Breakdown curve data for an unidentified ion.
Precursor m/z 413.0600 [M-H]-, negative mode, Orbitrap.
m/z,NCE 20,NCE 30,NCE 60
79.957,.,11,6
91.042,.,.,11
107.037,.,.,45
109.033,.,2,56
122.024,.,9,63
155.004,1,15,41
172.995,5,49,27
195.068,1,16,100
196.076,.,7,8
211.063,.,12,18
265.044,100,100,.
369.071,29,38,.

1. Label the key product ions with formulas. 369.071 C19H14FN2O3S-, 211.063 C13H9NO2-, 172.995 C6H4FNO2S-, 155.004 C6H5NO2S-, 91.042 C6H5N-, 79.957 O3S-
2. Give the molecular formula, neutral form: C20H15FN2O5S
3. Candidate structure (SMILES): O=C(O)c1ccccc1C(=O)Nc1ccc(S(=O)(=O)Nc2ccc(F)cc2)cc1
